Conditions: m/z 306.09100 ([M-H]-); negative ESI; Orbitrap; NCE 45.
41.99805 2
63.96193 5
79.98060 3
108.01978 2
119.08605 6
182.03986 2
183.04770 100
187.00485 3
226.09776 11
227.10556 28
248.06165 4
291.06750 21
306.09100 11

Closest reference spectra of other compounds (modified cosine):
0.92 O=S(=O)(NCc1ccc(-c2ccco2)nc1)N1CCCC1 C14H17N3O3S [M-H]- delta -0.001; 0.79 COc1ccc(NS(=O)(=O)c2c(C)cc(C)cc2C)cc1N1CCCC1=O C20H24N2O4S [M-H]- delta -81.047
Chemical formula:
C14H17N3O3S
Formula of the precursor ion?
C14H16N3O3S-
MS2 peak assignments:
291.06750 C13H13N3O3S-, 183.04770 C9H11O2S-, 119.08605 C9H11-, 79.98060 H2NO2S-, 63.96193 O2S-
Proposed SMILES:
COc1ncc(NS(=O)(=O)c2c(C)cc(C)cc2C)cn1
